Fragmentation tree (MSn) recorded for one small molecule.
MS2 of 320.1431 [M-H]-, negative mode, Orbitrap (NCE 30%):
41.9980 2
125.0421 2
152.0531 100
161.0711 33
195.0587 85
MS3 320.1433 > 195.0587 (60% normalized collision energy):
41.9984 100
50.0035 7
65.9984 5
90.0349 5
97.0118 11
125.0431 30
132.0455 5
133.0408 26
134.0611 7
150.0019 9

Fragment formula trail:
C16H22N3O2S- -(C7H11NO)-> C9H11N2OS-
{"formula": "C16H23N3O2S", "smiles": "NC(=O)c1c(NC(=O)NC2CCCCC2)sc2c1CCCC2"}
